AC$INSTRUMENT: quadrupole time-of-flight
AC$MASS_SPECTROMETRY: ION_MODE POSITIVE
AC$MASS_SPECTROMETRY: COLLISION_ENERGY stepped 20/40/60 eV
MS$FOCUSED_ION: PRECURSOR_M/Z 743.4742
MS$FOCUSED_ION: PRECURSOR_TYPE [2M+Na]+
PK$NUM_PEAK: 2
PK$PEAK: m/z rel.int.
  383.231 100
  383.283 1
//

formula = C21H32N2O3
fragments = 383.231 C21H32N2NaO3+
